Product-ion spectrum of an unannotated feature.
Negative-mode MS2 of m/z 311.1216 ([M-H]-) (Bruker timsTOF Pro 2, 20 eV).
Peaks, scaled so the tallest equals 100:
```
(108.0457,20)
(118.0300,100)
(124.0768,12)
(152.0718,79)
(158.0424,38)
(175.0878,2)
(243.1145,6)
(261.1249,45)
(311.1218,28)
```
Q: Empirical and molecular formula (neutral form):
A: C15H18F2N2O3
Q: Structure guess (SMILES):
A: O=C(CCCNC(=O)C1CC1)Nc1ccccc1OC(F)F
Q: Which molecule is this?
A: 4-(cyclopropylformamido)-N-[2-(difluoromethoxy)phenyl]butanamide
